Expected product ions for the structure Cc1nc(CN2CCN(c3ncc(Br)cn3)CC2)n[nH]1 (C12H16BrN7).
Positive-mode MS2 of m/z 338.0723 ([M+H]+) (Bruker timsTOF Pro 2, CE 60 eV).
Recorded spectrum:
strong (>30%): 156.9404 [C4H2BrN2+] 199.9822 [C6H7BrN3+] 225.9985 [C8H9BrN3+] 240.0007 [C8H9BrN4+]
medium (5-30%): 157.9603 172.9711 173.9664 [C4H5BrN3+] 183.9513 [C5H3BrN3+] 197.9669 [C6H5BrN3+] 210.9740 [C7H6BrN3+] 211.9821 [C7H7BrN3+] 224.9772 [C7H6BrN4+]
Ion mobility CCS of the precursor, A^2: 174.0
